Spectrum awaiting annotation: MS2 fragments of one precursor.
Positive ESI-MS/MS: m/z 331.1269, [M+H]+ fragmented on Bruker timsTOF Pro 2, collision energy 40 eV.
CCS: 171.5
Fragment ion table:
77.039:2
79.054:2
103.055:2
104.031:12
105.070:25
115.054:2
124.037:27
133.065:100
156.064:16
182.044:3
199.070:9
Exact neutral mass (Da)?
330.1191
PRECURSOR_FORMULA:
C15H18F3N2O3+
Dominant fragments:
156.064 C5H9F3NO+, 133.065 C9H9O+, 124.037 C4H5F3N+, 105.070 C8H9+, 104.031 C4H4F2N+
What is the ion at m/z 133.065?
C9H9O+
If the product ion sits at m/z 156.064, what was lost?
C10H9NO2
Give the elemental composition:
C15H17F3N2O3
What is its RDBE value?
7
Structural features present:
phenol; methoxy; urea; benzene ring; trifluoromethyl
Which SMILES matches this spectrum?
COC1(C(F)(F)F)CN(C(=O)NC2CCc3c(O)cccc32)C1
